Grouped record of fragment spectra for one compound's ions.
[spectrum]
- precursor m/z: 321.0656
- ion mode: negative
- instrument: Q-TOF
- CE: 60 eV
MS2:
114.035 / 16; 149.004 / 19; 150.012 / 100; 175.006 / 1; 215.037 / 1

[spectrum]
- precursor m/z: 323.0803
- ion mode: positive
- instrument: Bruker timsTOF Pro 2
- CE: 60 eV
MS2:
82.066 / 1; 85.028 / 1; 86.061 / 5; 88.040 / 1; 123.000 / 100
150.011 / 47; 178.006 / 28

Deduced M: 322.0729 from 321.0656 as [M-H]-, 322.0730 from 323.0803 as [M+H]+.
1. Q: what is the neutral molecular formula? C15H15ClN2O4
2. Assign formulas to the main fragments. from the [M+H]+ precursor, 178.006 C9H5ClNO+, 150.011 C8H5ClN+, 86.061 C4H8NO+
3. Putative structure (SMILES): O=C(O)CC1CN(C(=O)c2cc3cc(Cl)ccc3[nH]2)CCO1
4. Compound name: 2-[4-(5-chloro-1H-indole-2-carbonyl)morpholin-2-yl]acetic acid
